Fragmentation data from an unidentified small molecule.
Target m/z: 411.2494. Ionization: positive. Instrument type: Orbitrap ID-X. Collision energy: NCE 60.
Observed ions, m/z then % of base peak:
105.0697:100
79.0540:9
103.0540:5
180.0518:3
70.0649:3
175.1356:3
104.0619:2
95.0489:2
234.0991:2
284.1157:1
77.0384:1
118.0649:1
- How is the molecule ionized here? [M+H]+
- Proposed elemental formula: C22H30N6O2
- Proposed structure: CCCCOc1nc(N)c2c(n1)N(Cc1cccc(CN3CCCC3)c1)CC(=O)N2
- Can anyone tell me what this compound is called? Vesatolimod
